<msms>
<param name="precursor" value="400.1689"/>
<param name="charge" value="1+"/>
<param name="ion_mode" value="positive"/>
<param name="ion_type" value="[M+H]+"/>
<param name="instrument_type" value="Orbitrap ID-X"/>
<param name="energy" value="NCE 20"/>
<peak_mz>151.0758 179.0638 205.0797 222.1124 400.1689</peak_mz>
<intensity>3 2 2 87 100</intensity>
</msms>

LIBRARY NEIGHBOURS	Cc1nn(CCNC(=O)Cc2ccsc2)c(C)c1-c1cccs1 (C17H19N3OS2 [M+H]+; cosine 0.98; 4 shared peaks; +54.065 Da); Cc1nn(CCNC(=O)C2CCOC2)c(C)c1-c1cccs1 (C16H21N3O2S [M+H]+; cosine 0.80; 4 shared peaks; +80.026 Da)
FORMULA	C21H25N3O3S
FRAGMENTS	222.1124 C12H16NO3+, 151.0758 C9H11O2+
SMILES	COc1ccc(CC(=O)NCCn2nc(C)c(-c3ccsc3)c2C)cc1OC
